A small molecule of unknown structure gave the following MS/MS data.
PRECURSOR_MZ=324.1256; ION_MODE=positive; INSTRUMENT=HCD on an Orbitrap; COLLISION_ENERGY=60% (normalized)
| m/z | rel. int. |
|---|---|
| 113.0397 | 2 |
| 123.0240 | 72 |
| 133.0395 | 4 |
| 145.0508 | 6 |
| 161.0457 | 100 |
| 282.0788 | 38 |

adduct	[M+H]+
neutral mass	323.1182
precursor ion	C17H15FN5O+
fragments	282.0788 C14H9FN5O+
neutral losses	C3H6 (propene) to 282.0788
formula	C17H14FN5O
rdbe	13
smiles	c12ccc(-c3noc(-c4ccc(F)cc4)n3)cc1n(C(C)C)nn2
name	6-[5-(4-FLUOROPHENYL)-1,2,4-OXADIAZOL-3-YL]-1-(PROPAN-2-YL)-1H-1,2,3-BENZOTRIAZOLE
